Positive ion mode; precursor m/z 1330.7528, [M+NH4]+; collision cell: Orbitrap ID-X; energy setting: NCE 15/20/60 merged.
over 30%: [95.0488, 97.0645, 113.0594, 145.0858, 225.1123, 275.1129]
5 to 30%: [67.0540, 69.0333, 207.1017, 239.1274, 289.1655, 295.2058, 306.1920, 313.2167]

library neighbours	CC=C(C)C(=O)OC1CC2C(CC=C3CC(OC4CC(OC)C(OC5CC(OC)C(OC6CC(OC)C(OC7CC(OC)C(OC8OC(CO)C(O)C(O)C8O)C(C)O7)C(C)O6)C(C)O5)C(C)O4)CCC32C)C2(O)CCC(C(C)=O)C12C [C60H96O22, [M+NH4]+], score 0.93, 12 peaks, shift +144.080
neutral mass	1312.7180
formula	C67H108O25
smiles	CC=C(C)C(=O)OC1CC2C(CC=C3CC(OC4CC(OC)C(OC5CC(OC)C(OC6CC(OC)C(OC7CC(OC)C(OC8CC(OC)C(OC9OC(CO)C(O)C(O)C9O)C(C)O8)C(C)O7)C(C)O6)C(C)O5)C(C)O4)CCC32C)C2(O)CCC(C(C)=O)C12C
